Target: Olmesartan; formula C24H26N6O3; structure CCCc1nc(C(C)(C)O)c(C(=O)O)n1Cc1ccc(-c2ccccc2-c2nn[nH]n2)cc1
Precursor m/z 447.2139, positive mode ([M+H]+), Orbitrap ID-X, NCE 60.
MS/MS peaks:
153.070:241[C12H9+] 178.078:427 180.081:640 190.065:544 191.073:329 192.068:204 206.084:337[C14H10N2+] 207.092:999[C14H11N2+]
